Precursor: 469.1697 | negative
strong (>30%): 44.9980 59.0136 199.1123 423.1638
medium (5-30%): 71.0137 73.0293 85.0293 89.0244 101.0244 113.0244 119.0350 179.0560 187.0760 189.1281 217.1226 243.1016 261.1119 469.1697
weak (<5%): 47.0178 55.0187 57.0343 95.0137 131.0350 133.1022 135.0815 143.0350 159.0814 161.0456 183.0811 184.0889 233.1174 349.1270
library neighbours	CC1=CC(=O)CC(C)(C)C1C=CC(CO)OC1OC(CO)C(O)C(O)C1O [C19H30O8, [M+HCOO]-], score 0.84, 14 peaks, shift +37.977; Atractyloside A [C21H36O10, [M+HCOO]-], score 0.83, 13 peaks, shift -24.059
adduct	[M+HCOO]-
neutral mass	424.1733
formula	C21H28O9
precursor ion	C22H29O11-
fragments	423.1638 C21H27O9-, 261.1119 C15H17O4-, 217.1226 C14H17O2-, 199.1123 C14H15O-, 89.0244 C3H5O3-, 71.0137 C3H3O2-, 59.0136 C2H3O2-, 44.9980 CHO2-
class	Organic oxygen compounds > Organooxygen compounds > Carbohydrates and carbohydrate conjugates
np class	Terpenoids; Sesquiterpenoids; Guaiane sesquiterpenoids
groups	lactone; ketone; alcohol; glycoside
smiles	CC1=C2C(=O)C=C(COC3OC(CO)C(O)C(O)C3O)C2C2OC(=O)C(C)C2CC1
name	Crepidiaside B
instrument	Orbitrap ID-X, MSn scans merged into one pseudo-MS2
collision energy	stepped or merged NCE 15/20/40/60
